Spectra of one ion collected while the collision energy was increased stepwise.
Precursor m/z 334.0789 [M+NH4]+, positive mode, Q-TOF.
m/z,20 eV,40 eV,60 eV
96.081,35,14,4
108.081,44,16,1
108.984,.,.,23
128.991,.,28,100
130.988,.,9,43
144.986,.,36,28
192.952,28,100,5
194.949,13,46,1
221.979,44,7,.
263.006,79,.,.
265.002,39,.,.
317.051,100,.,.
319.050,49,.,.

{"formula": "C13H14ClFN2O2S", "smiles": "N#CCCN(CC1CC1)S(=O)(=O)c1ccc(F)cc1Cl"}
